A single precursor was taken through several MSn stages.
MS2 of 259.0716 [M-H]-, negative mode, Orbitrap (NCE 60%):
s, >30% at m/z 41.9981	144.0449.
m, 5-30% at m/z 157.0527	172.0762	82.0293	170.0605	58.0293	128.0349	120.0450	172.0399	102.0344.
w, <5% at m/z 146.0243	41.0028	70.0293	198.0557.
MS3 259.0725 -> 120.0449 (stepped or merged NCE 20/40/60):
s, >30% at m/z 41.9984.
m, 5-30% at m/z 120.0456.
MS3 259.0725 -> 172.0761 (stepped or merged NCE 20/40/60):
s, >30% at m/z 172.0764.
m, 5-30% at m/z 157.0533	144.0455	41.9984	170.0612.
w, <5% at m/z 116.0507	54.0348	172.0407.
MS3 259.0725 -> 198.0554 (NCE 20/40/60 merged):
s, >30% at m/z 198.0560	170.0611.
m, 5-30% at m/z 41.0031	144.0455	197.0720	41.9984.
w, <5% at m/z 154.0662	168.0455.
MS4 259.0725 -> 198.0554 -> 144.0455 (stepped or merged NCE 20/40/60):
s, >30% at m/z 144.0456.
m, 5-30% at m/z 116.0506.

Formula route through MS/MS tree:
C13H11N2O4- -(C6H5NO3)-> C7H6NO-
C13H11N2O4- -(C2HNO3)-> C11H10NO-
C13H11N2O4- -(CH3NO2)-> C12H8NO2- -(C3H2O)-> C9H6NO-
{"formula": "C13H12N2O4", "smiles": "c12ccccc1C(O)N(C1CCC(=O)NC1=O)C2=O"}
